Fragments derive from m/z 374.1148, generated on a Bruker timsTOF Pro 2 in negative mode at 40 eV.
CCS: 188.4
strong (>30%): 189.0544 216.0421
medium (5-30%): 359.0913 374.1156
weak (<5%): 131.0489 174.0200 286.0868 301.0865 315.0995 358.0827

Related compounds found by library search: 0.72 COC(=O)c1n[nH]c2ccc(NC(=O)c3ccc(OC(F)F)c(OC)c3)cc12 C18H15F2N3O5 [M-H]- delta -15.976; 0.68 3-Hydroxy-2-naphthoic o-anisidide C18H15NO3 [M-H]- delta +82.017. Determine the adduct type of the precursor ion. [M-H]-. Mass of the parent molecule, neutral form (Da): 375.1219. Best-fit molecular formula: C21H17N3O4. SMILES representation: COC(=O)c1n[nH]c2ccc(NC(=O)c3cc4ccccc4cc3OC)cc12.
